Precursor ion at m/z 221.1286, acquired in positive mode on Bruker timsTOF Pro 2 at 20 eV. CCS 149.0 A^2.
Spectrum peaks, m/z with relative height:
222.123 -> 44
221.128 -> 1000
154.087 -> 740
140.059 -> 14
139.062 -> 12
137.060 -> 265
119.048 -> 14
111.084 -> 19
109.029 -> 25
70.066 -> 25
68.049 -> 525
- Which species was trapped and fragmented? [M+H-CH3OH]+
- What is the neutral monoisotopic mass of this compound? 252.1474
- Precursor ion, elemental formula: C12H17N2O2+
- Write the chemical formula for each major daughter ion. 154.087 C8H12NO2+, 137.060 C8H9O2+, 68.049 C4H6N+
- Can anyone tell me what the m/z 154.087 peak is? C8H12NO2+
- Determine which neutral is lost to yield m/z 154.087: C4H5N
- Are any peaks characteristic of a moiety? 70.066 = pyrrolinium (proline/pyrrolidine immonium)
- Predicted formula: C13H20N2O3
- What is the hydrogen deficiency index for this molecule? 5
- Which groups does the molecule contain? amide, methoxy, secondary amine, pyrrolidine, furan
- Which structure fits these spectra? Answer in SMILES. C(C)c1cc(C)c(C(=O)NC2CNCC2OC)o1
